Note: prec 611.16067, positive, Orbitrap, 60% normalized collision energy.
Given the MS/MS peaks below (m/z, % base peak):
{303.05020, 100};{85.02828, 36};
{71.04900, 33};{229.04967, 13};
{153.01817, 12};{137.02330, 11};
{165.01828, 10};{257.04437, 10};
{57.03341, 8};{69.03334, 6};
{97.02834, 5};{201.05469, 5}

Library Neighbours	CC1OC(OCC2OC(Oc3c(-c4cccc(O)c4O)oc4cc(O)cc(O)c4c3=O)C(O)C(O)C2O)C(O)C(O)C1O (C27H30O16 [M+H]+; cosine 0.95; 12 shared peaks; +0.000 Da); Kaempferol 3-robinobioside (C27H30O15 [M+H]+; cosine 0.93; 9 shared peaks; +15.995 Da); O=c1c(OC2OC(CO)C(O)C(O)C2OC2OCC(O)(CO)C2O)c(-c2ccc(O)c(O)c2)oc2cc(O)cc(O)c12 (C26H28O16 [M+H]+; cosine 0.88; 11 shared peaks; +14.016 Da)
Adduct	[M+H]+
Formula	C27H30O16
Fragments	303.05020 C15H11O7+, 153.01817 C7H5O4+, 137.02330 C7H5O3+, 85.02828 C4H5O2+, 71.04900 C4H7O+
Np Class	Shikimates and Phenylpropanoids / Flavonoids / Flavonols
Groups	phenol, alcohol, glycoside, benzene ring
Name	RUTIN
Smiles	c1(=O)c(OC2OC(COC3OC(C)C(O)C(O)C3O)C(O)C(O)C2O)c(-c2ccc(O)c(O)c2)oc2cc(O)cc(O)c12
Reported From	Hypericum perforatum, Styphnolobium japonicum and 668 more
